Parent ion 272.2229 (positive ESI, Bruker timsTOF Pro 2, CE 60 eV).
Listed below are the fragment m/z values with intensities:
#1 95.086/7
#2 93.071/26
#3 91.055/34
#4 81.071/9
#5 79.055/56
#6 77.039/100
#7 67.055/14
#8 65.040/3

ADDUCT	[M+H]+
NEUTRAL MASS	271.2147
PRECURSOR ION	C15H30NO3+
FRAGMENTS	93.071 C7H9+; 91.055 C7H7+; 79.055 C6H7+; 77.039 C6H5+; 67.055 C5H7+
FORMULA	C15H29NO3
RDBE	2
GROUPS	alcohol; methoxy; secondary amine
SMILES	CCOC1CC(NCC(O)COC)C12CCCCC2
